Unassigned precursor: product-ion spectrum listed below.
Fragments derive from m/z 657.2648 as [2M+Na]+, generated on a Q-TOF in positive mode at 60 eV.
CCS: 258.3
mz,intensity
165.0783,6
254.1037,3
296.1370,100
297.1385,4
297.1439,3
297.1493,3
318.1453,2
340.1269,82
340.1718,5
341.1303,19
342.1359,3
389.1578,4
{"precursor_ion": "C32H38N6NaO8+", "formula": "C16H19N3O4", "smiles": "CC1CN(C(=O)Cn2nc(-c3ccccc3)oc2=O)C(C)CO1"}
